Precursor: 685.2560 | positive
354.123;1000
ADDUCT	[2M+Na]+
NEUTRAL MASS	331.1332
FORMULA	C17H18FN3O3
PRECURSOR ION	C34H36F2N6NaO6+
FRAGMENTS	354.123 C17H18FN3NaO3+
GROUPS	amide; alcohol; methoxy; benzene ring; pyrrolidine; pyrimidine; aryl fluoride
SMILES	COC1CC(CO)N(C(=O)c2ccc(-c3cncnc3)cc2F)C1
INSTRUMENT	Bruker timsTOF Pro 2
COLLISION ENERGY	stepped 20/40/60 eV
CCS	267.8
